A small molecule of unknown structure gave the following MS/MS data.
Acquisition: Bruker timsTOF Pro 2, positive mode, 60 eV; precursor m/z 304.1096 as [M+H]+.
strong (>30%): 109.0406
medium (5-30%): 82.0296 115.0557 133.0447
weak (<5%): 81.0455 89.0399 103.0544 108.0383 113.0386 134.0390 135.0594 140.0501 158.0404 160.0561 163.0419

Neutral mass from [M+H]+: 304.1096 - 1.0073 = 303.1023 Da.
Formula: C15H14FN3O3, +1.3 ppm, RDBE 10 (one of 47 candidates at 10 ppm).
Fragment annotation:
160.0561 C10H7FN+, loss of C5H8N2O3
140.0501 C7H7FNO+, loss of C8H8N2O2
133.0447 C9H6F+, loss of C6H9N3O3
103.0544 C8H7+, loss of C7H8FN3O3
The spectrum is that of 6-fluoro-2-(1-methyl-1H-pyrazole-4-carbonyl)-1,2,3,4-tetrahydroisoquinoline-7-carboxylic acid, C15H14FN3O3, SMILES Cn1cc(C(=O)N2CCc3cc(F)c(C(=O)O)cc3C2)cn1.
